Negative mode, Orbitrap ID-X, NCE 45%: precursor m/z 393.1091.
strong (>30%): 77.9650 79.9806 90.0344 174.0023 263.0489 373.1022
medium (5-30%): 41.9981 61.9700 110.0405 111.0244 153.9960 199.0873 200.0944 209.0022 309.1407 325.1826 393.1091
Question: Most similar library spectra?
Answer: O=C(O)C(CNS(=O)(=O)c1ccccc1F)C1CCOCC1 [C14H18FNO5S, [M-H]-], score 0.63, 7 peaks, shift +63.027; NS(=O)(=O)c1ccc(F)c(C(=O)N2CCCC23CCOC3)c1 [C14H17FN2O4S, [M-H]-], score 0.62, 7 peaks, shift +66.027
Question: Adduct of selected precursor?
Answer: [M-H]-
Question: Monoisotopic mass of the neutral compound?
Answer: 394.1163
Question: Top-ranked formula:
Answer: C19H20F2N2O3S
Question: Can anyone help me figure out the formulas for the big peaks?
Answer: 373.1022 C19H18FN2O3S-, 263.0489 C12H11N2O3S-, 90.0344 C6H4N-, 79.9806 H2NO2S-, 77.9650 NO2S-
Question: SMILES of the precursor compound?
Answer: NS(=O)(=O)c1cc(C(=O)N2CCCCC2Cc2ccc(F)cc2)ccc1F
